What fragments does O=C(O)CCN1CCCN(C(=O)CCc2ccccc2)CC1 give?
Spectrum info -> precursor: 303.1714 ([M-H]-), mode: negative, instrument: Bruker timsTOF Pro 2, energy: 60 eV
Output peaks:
MZ=77.0383, h=35, annotation=C6H5-
MZ=97.0764, h=9, annotation=C5H9N2-
MZ=103.0551, h=100, annotation=C8H7-
MZ=115.0540, h=19, annotation=C9H7-
MZ=125.0719, h=10, annotation=C6H9N2O-
MZ=131.0497, h=82, annotation=C9H7O-
MZ=131.0562, h=18
MZ=145.0653, h=8, annotation=C10H9O-
MZ=148.0769, h=55, annotation=C9H10NO-
MZ=160.0765, h=28, annotation=C10H10NO-
MZ=162.0931, h=41, annotation=C10H12NO-
MZ=205.1340, h=32, annotation=C12H17N2O-
